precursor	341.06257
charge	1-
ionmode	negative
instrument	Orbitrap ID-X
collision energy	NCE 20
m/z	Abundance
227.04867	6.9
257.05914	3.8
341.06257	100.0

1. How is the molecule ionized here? [M-H]-
2. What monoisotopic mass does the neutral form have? 342.0708
3. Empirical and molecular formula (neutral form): C14H18N2O4S2
4. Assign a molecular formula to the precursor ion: C14H17N2O4S2-
5. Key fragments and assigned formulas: 257.05914 C10H13N2O4S-, 227.04867 C9H11N2O3S-
6. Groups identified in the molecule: sulfonamide, thiophene
7. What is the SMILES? Cc1noc(C)c1S(=O)(=O)NC1(c2cccs2)CCOCC1
